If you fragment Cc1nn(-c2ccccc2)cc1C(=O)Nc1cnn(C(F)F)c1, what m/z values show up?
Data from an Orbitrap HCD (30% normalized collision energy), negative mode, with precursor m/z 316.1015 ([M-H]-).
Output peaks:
65.014|68 = C3HN2-,92.025|999 = C4H2N3-,112.031|52 = C4H3FN3-,116.050|25,138.010|54 = C5HFN3O-,157.076|56 = C10H9N2-,206.072|24,227.073|39,249.077|749 = C14H9N4O-,269.084|26 = C14H10FN4O-,276.089|139 = C15H10N5O-,296.095|204 = C15H11FN5O-,316.101|234 = C15H12F2N5O-
